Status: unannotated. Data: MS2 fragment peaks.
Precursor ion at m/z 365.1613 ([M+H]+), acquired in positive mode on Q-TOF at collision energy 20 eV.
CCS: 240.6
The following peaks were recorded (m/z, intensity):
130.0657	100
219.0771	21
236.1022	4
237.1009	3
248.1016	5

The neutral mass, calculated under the [M+H]+ assumption, is 365.1613 - 1.0073 = 364.1540 Da.
Candidate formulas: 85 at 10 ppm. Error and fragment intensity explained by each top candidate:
C13H20N10OS -0.6 ppm, 100%
C20H20N4O3 +1.3 ppm, 100%
C18H22F2N4S +1.9 ppm, 100%
Result: C20H20N4O3 (+1.3 ppm, RDBE 13). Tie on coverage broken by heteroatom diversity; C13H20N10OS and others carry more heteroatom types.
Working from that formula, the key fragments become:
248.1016 C12H14N3O3+, loss of C8H7N
236.1022 C11H14N3O3+, loss of C9H7N
219.0771 C11H11N2O3+, loss of C9H10N2
130.0657 C9H8N+, loss of C11H13N3O3
Pieces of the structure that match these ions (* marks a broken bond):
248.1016 *CNC(=O)c1cc(NC(C)=O)cc(NC(C)=O)c1
236.1022 *NC(=O)c1cc(NC(C)=O)cc(NC(C)=O)c1
219.0771 *C(=O)c1cc(NC(C)=O)cc(NC(C)=O)c1
130.0657 *Cc1cc2ccccc2[nH]1
All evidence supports C20H20N4O3 with the connectivity CC(=O)Nc1cc(NC(C)=O)cc(C(=O)NCc2cc3ccccc3[nH]2)c1.
